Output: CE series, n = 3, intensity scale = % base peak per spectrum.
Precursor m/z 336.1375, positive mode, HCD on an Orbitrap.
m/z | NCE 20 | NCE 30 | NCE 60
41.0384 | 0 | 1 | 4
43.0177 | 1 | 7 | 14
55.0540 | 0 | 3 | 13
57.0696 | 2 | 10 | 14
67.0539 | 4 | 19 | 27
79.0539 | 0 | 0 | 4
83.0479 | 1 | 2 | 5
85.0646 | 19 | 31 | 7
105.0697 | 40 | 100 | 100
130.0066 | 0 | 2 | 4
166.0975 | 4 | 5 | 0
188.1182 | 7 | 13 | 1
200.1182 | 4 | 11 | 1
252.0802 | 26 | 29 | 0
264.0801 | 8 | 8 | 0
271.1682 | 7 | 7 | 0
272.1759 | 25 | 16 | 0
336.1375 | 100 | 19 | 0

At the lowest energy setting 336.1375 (C16H22N3O3S+) is the base peak; at the highest, 105.0697 (C8H9+) is.
adduct: [M+H]+
fragments: 252.0802 C11H14N3O2S+, 105.0697 C8H9+, 85.0646 C5H9O+, 67.0539 C5H7+, 57.0696 C4H9+, 55.0540 C4H7+, 43.0177 C2H3O+
formula: C16H21N3O3S
smiles: c1ccc(C)cc1CS(=O)(=O)Nc1cnn(C2CCOCC2)c1
